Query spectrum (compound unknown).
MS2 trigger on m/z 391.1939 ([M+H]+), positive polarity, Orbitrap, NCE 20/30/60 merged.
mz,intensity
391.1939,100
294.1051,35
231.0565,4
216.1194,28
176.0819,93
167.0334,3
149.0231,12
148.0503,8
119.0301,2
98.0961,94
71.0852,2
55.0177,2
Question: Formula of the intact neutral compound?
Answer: C20H24F2N4O2
Question: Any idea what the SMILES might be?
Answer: c1cc(OCC2CCN(C(=O)C3CC(F)(F)C3)CC2)nn2cc(C3CC3)nc12
